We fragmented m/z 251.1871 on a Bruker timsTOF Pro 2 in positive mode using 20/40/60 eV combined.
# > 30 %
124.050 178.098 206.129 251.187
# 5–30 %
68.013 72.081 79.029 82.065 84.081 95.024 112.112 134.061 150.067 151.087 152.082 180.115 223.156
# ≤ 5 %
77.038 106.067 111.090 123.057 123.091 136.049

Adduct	[M+H]+
Precursor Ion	C13H23N4O+
Formula	C13H22N4O
Rdbe	5
Smiles	CCOc1cc(N2CCC(N(C)C)C2C)ncn1
